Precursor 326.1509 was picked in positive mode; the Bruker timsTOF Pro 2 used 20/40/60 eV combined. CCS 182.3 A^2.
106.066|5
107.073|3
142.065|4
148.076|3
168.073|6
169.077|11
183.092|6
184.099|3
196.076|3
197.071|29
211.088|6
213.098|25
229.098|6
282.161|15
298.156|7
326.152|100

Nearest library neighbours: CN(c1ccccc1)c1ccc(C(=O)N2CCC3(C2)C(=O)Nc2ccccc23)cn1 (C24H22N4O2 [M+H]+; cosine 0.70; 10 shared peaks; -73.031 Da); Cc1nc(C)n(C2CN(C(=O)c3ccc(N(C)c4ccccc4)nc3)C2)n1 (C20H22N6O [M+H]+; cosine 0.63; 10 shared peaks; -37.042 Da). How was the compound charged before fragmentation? [M+H]+. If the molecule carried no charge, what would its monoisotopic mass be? 325.1426. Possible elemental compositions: C11H19N9OS (+0.9 ppm), C18H19N3O3 (+3.0 ppm), C12H24ClN3O5 (+9.8 ppm); 37 CHNOPSFCl formulas within 10 ppm. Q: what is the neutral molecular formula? C18H19N3O3. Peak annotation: 298.156 C17H20N3O2+, 282.161 C17H20N3O+, 211.088 C13H11N2O+, 197.071 C12H9N2O+, 169.077 C11H9N2+. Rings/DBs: 11. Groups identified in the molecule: carboxylic acid, amide, aniline nitrogen, benzene ring, pyridine, pyrrolidine. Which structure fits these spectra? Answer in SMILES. CN(c1ccccc1)c1ccc(C(=O)N2CCCC2C(=O)O)cn1. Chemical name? 1-{6-[methyl(phenyl)amino]pyridine-3-carbonyl}pyrrolidine-2-carboxylic acid.
